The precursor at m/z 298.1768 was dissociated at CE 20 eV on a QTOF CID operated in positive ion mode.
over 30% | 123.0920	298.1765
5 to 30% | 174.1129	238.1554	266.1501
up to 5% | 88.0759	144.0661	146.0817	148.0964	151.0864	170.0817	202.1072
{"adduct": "[M+H]+", "formula": "C14H23N3O4", "groups": "ester; amide; methoxy; pyrazole", "smiles": "COCCN(CC(=O)OC)C(=O)C(C)n1nc(C)cc1C"}
